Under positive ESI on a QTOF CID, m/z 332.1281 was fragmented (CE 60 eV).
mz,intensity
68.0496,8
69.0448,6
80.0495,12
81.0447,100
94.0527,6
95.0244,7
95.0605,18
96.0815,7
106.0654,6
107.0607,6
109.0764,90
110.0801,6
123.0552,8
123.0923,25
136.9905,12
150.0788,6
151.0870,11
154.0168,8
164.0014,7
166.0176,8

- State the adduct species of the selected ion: [M+H]+
- Molecular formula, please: C16H18ClN5O
- Assign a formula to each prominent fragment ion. 166.0176 C7H5ClN3+; 151.0870 C8H11N2O+; 136.9905 C6H2ClN2+; 123.0923 C7H11N2+; 109.0764 C6H9N2+; 95.0605 C5H7N2+; 81.0447 C4H5N2+; 80.0495 C5H6N+
- Structure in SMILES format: CCn1cc(C2OCCCC2Nc2ncc(C#N)cc2Cl)cn1
